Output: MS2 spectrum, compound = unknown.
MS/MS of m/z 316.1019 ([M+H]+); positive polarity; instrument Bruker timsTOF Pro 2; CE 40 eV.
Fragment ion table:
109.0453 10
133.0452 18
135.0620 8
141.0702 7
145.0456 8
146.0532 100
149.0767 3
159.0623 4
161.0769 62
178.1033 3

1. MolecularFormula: C14H18FNO4S
2. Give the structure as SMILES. CS(=O)(=O)CC(=O)NCC1CCOC1c1ccc(F)cc1
